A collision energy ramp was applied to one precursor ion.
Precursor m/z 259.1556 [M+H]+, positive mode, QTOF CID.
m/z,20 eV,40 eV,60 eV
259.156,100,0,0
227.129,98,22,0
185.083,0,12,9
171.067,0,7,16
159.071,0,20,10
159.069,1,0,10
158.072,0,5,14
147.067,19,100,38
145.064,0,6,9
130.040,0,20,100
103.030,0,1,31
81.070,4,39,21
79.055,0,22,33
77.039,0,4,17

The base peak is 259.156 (C14H19N4O+) when the collision energy is low and 130.040 (C7H4N3+) when it is high.
Question: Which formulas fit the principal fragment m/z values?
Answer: 227.129 C13H15N4+, 185.083 C10H9N4+, 171.067 C9H7N4+, 159.069 C8H7N4+, 158.072 C9H8N3+, 147.067 C7H7N4+, 130.040 C7H4N3+, 81.070 C6H9+
Question: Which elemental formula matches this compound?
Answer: C14H18N4O
Question: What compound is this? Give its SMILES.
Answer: COC1CCCCC1Nc1ccc2nccnc2n1
